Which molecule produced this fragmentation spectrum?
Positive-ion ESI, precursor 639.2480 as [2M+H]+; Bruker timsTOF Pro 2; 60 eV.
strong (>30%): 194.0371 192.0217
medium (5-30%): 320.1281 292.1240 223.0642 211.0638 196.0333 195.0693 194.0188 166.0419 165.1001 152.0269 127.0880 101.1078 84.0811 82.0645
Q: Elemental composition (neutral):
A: C15H18ClN5O
Q: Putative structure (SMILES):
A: Cc1c(C(=O)N2CCC(CN)C2)nnn1-c1ccccc1Cl
Q: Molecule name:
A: 1-{1-[1-(2-chlorophenyl)-5-methyl-1H-1,2,3-triazole-4-carbonyl]pyrrolidin-3-yl}methanamine
